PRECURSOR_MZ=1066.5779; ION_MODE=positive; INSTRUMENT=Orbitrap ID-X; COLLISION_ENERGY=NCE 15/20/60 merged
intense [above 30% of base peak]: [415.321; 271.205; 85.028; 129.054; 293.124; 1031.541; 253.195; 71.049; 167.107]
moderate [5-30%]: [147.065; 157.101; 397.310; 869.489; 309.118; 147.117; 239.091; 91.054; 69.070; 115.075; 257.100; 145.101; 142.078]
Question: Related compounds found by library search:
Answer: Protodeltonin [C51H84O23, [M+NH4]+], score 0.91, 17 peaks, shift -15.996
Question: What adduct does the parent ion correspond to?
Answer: [M+NH4]+
Question: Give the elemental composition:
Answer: C51H84O22
Question: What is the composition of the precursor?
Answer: C51H88NO22+
Question: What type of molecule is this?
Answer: Lipids and lipid-like molecules > Steroids and steroid derivatives > Steroidal glycosides
Question: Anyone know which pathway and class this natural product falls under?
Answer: Terpenoids; Steroids; Furostane steroids
Question: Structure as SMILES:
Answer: CC(CCC1(O)OC2CC3C4CC=C5CC(OC6OC(CO)C(OC7OC(C)C(O)C(O)C7O)C(O)C6OC6OC(C)C(O)C(O)C6O)CCC5(C)C4CCC3(C)C2C1C)COC1OC(CO)C(O)C(O)C1O
Question: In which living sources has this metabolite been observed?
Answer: Tribulus terrestris, Trigonella foenum-graecum, among others
